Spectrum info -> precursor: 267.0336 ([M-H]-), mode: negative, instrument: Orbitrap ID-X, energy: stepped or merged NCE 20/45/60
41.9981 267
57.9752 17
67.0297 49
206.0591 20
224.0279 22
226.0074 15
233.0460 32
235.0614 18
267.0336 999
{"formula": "C13H8N4OS", "fragments": "67.0297 C3H3N2-, 41.9981 CNO-", "class": "Benzothiazoles", "smiles": "O=C1Nc2ccc3ncsc3c2C1=Cc1cnc[nH]1"}
